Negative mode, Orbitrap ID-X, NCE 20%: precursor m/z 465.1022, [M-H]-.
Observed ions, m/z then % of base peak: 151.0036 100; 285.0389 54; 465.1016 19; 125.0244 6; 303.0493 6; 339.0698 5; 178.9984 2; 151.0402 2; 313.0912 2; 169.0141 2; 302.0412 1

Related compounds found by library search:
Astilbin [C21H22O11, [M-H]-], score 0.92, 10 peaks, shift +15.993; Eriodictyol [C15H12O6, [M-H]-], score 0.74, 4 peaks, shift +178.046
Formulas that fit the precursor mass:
C14H24F6O8S (-0.3 ppm), C22H21ClF2N2O5 (-2.6 ppm), C17H26N2O9S2 (+3.2 ppm), C21H22O12 (-3.5 ppm), C22H20ClN6O2P (+4.5 ppm); 193 CHNOPSFCl formulas within 5 ppm
Chemical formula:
C21H22O12
Give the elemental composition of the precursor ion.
C21H21O12-
Anyone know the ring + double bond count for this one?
11
Natural-product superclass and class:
Shikimates and Phenylpropanoids / Flavonoids
What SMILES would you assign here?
O=C1c2c(O)cc(O)cc2OC(c2ccc(O)c(O)c2)C1OC1OC(CO)C(O)C(O)C1O
What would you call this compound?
Taxifolin-3-glucoside
